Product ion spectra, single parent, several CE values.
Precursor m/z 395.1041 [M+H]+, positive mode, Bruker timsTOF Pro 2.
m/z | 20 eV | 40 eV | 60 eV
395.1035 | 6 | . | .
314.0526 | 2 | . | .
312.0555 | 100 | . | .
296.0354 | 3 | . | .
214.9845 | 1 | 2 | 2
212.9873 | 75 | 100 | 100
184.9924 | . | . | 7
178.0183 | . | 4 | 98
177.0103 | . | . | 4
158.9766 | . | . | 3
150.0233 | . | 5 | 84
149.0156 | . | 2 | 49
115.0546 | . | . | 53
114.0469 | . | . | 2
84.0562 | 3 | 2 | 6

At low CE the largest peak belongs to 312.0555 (C15H16Cl2NO2+); by high CE, 212.9873 (C10H7Cl2O+) is largest.
- What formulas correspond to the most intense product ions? 312.0555 C15H16Cl2NO2+, 212.9873 C10H7Cl2O+, 150.0233 C9H7Cl+, 149.0156 C9H6Cl+
- Determine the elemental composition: C18H20Cl2N4O2
- Report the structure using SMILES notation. COC1CC(c2nncn2C)N(CC2=Cc3cc(Cl)cc(Cl)c3OC2)C1
